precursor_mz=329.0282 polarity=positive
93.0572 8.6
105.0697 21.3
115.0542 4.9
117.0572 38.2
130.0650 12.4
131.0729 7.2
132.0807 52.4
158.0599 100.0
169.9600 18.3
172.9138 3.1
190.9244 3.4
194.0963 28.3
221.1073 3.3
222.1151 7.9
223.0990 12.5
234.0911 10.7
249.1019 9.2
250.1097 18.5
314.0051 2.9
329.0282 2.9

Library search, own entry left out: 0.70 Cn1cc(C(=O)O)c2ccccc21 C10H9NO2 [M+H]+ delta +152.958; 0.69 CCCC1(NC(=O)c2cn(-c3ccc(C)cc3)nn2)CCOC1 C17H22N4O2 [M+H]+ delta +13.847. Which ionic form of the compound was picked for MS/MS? [M+H]+. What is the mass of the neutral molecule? 328.0211. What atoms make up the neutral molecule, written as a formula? C16H13BrN2O. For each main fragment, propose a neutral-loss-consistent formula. 194.0963 C14H12N+, 158.0599 C10H8NO+, 132.0807 C9H10N+, 117.0572 C8H7N+, 105.0697 C8H9+. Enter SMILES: Cc1ccc(C2C=NN(c3ccc(Br)cc3)C2=O)cc1. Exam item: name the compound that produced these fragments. 2-(4-bromophenyl)-4-(4-methylphenyl)-2,4-dihydro-3H-pyrazol-3-one. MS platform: Orbitrap ID-X. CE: NCE 45.
